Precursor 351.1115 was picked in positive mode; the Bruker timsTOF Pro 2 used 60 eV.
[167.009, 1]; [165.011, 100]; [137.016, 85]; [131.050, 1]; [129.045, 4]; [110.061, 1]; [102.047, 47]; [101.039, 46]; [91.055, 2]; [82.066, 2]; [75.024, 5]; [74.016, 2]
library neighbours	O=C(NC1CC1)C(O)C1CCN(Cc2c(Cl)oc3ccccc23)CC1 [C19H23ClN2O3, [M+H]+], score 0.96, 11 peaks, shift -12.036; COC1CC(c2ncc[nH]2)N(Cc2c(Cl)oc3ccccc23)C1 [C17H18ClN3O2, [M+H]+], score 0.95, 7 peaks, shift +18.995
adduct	[M+H]+
neutral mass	350.1033
formula	C17H19ClN2O4
fragments	165.011 C9H6ClO+, 137.016 C8H6Cl+, 102.047 C8H6+, 101.039 C8H5+
rdbe	9
name	(2S,5S)-1-[(2-chloro-1-benzofuran-3-yl)methyl]-5-(methylcarbamoyl)piperidine-2-carboxylic acid
smiles	C(=O)(O)C1CCC(C(=O)NC)CN1Cc1c(Cl)oc2ccccc12
